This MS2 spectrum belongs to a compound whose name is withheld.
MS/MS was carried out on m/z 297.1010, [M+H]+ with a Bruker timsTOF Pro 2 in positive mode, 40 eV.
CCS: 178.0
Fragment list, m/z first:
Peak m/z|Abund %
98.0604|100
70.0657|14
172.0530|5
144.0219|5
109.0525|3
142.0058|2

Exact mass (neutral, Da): 296.0928. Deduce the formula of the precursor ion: C14H18ClN2O3+. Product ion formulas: 172.0530 C8H11ClNO+; 144.0219 C6H7ClNO+; 98.0604 C5H8NO+; 70.0657 C4H8N+. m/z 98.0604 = C5H8NO+. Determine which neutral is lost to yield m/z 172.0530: C6H7NO2. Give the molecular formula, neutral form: C14H17ClN2O3. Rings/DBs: 7. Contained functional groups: amide, lactam, benzene ring, aryl chloride. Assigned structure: CCOc1ccc(NC(=O)C2CCCC(=O)N2)cc1Cl. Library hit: (2R)-N-(3-chloro-4-ethoxyphenyl)-6-oxopiperidine-2-carboxamide.
